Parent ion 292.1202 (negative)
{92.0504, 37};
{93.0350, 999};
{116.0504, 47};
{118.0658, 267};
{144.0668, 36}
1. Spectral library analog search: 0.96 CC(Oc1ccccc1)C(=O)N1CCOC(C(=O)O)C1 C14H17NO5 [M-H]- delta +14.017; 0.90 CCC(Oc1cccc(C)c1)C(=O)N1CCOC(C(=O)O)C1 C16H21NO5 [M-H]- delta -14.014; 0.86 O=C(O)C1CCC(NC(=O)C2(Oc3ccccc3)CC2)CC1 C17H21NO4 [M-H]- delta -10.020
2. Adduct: [M-H]-
3. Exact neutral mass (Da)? 293.1263
4. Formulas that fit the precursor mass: C8H17ClFN9 (-1.6 ppm), C15H19NO5 (+3.9 ppm), C15H20ClN3O (-6.9 ppm), C8H16FN7O4 (+9.2 ppm); 23 CHNOPSFCl formulas within 10 ppm
5. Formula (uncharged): C15H19NO5
6. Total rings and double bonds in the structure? 7
7. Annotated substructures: carboxylic acid, amide, benzene ring, morpholine
8. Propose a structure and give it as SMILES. CC(Oc1ccccc1)C(=O)N1CCOCC1CC(=O)O
9. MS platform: Bruker timsTOF Pro 2
10. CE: 40 eV
11. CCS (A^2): 169.6
